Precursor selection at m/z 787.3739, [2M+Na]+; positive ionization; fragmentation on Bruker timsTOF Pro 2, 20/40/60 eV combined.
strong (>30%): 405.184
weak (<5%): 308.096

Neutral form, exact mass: 382.1940. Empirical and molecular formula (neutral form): C20H26N6S. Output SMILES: Cn1ccnc1CSc1nnc(CN2CCCCC2)n1Cc1ccccc1.
